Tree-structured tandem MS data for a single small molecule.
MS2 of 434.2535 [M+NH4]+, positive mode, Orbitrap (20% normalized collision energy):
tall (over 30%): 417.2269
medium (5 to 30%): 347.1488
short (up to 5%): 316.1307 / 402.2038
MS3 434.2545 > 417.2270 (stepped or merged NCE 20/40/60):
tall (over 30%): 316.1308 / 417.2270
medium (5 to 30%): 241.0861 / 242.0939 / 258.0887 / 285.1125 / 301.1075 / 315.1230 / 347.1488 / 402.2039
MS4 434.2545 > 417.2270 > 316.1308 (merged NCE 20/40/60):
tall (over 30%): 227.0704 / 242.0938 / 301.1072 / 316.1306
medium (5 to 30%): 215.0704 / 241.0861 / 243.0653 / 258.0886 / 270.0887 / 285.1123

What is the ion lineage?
C24H36NO6+ -(H3N)-> C24H33O6+ -(C6H13O)-> C18H20O5+
1. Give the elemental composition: C24H32O6
2. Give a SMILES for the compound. COc1cc2c(c(OC)c1OC)-c1c(cc(OC)c(OC)c1OC)CC(C)C(C)C2
3. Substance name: schisandrin A
